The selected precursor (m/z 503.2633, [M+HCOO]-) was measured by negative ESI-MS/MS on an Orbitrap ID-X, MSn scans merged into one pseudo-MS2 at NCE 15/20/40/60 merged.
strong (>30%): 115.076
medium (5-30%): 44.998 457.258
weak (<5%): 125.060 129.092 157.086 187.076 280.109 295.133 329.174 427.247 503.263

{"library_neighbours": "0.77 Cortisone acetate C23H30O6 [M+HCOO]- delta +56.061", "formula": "C27H38O6", "precursor_ion": "C28H39O8-", "smiles": "C12(C)CC(O)C3C(CCC4=CC(=O)C=CC43C)C1CCC2(O)C(=O)COC(=O)CC(C)(C)C", "name": "prednisolone tebutate"}
